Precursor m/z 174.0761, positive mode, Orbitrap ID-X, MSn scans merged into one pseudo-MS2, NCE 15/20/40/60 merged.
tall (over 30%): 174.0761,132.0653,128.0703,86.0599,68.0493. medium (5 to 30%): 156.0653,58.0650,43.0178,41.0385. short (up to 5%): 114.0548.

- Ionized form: [M+H]+
- Which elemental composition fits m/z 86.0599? C4H8NO+
- Which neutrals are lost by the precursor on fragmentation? C2H2O (ketene) to 132.0653, CH2O2 (formic acid (or H2O + CO)) to 128.0703
- Proposed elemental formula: C7H11NO4
- Annotation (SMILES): C1C(O)CN(C(C)=O)C1C(=O)O
- Name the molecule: (2R,4S)-1-acetyl-4-hydroxypyrrolidine-2-carboxylic acid
